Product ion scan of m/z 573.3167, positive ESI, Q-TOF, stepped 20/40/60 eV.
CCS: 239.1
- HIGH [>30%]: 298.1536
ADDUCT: [2M+Na]+
FORMULA: C15H21N3O2
PRECURSOR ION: C30H42N6NaO4+
FRAGMENTS: 298.1536 C15H21N3NaO2+
